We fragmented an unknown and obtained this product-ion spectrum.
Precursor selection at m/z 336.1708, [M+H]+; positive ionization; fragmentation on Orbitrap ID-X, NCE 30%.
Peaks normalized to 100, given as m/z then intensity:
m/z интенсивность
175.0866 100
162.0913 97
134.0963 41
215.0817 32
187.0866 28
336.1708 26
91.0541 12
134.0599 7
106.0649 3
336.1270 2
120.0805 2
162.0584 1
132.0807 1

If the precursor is [M+H]+, then M = 336.1708 - 1.0073 = 335.1635 Da.
Within 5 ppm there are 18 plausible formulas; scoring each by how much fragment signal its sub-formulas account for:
C20H21N3O2 +0.4 ppm, 100%
C17H22FN3O3 -3.0 ppm, 100%
C15H22ClN7 +3.0 ppm, 88%
C8H24F2N7O3P -3.3 ppm, 92%
Equal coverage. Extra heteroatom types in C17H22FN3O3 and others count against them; C20H21N3O2 stands (+0.4 ppm, RDBE 12).
Breaking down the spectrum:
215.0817 C12H11N2O2+, loss of C8H11N
187.0866 C11H11N2O+, loss of C9H11NO
175.0866 C10H11N2O+, loss of C10H11NO
162.0913 C10H12NO+, loss of C10H10N2O
134.0963 C9H12N+, loss of C11H10N2O2
134.0599 C8H8NO+, loss of C12H14N2O
91.0541 C7H7+, loss of C13H15N3O2
Structural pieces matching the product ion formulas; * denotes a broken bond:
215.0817 *C(=O)COc1nc(CC)nc2ccccc12
187.0866 *COc1nc(CC)nc2ccccc12
175.0866 *Oc1nc(CC)nc2ccccc12
162.0913 *CC(=O)N(CC)c1ccccc1
What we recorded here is N-ethyl-2-[(2-ethylquinazolin-4-yl)oxy]-N-phenylacetamide, with formula C20H21N3O2 and SMILES CCc1nc(OCC(=O)N(CC)c2ccccc2)c2ccccc2n1.
